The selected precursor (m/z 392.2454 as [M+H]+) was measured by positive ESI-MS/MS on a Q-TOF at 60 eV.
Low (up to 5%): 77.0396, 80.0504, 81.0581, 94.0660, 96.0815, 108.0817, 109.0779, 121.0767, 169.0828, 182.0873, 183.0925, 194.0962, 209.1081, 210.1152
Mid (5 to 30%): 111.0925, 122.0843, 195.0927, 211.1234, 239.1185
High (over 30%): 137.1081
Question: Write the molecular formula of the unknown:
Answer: C23H29N5O
Question: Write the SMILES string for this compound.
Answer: Cc1nn(C)c(C)c1C(C)NC(=O)c1nn(-c2ccccc2)c2c1CCCCC2
Question: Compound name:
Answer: 1-phenyl-N-[1-(1,3,5-trimethyl-1H-pyrazol-4-yl)ethyl]-1H,4H,5H,6H,7H,8H-cyclohepta[c]pyrazole-3-carboxamide
